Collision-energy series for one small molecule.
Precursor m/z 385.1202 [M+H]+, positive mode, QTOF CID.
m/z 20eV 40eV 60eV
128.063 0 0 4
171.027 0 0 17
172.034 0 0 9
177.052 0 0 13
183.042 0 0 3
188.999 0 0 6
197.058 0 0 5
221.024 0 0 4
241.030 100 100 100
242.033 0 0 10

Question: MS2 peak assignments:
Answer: 241.030 C12H8F3S+
Question: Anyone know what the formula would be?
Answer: C18H19F3N2O2S
Question: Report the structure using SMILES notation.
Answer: CNC(=O)C1CN(Cc2ccc(-c3ccc(C(F)(F)F)cc3)s2)CCO1
